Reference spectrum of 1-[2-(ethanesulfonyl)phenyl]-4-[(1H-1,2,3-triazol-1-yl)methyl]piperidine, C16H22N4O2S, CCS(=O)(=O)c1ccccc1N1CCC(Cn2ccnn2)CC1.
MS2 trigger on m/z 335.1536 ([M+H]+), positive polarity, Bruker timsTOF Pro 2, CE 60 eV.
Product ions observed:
strong (>30%): 80.0506 [C5H6N+] 92.0504 [C6H6N+] 104.0506 [C7H6N+] 109.0118 [C6H5S+] 119.0377 124.0225 [C6H6NS+] 130.0661 [C9H8N+] 134.0070 [C7H4NS+] 136.0225 [C7H6NS+] 144.0817 [C10H10N+] 152.0175 [C7H6NOS+] 198.0595 [C9H12NO2S+]
medium (5-30%): 97.0118 [C5H5S+] 140.0172 [C6H6NOS+] 143.0739 [C10H9N+] 158.0976 [C11H12N+]
CCS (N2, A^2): 177.3
